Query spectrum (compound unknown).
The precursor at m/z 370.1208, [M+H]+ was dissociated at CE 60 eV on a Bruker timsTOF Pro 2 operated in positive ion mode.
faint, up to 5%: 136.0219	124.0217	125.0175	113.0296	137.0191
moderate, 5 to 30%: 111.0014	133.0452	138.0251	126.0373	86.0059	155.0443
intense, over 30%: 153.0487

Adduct [M+H]+ -> M = 370.1208 - 1.0073 = 369.1135 Da
Accurate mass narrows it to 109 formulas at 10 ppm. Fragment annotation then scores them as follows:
C16H17F2N3O5 -0.3 ppm, 100%
C14H19F4N3O2S +0.3 ppm, 100%
C13H20N7O2PS -0.4 ppm, 100%
C17H21F2N3S2 -2.6 ppm, 100%
C17H18F3N3OS +3.4 ppm, 100%
Fragment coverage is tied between C17H18F3N3OS and C16H17F2N3O5; the assignment is C17H18F3N3OS (+3.4 ppm, RDBE 9).
With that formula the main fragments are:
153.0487 C7H9N2S+, loss of C10H10F3NO
138.0251 C6H6N2S+, loss of C11H13F3NO
136.0219 C7H6NS+, loss of C10H13F3N2O
133.0452 C9H6F+, loss of C8H13F2N3OS
126.0373 C6H8NS+, loss of C11H11F3N2O
111.0014 C4H3N2S+, loss of C13H16F3NO
86.0059 C3H4NS+, loss of C14H15F3N2O
The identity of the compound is n1ccsc1N1CCCC1C(=O)NC(C)c1ccccc1C(F)(F)F, formula C17H18F3N3OS.
